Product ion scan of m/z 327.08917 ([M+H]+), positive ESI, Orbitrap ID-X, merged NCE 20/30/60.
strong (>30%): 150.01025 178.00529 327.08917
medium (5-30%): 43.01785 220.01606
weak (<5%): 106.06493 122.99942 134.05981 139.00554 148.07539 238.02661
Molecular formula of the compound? C18H15ClN2O2. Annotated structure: Cc1onc(-c2ccccc2Cl)c1C(=O)N(C)c1ccccc1. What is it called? 3-(2-chlorophenyl)-N,5-dimethyl-N-phenyl-1,2-oxazole-4-carboxamide.
